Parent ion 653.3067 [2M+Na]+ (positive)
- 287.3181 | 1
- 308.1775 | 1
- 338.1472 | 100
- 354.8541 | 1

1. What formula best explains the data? C17H21N3O3
2. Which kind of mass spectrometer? Bruker timsTOF Pro 2
3. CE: 40 eV
4. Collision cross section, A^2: 255.4
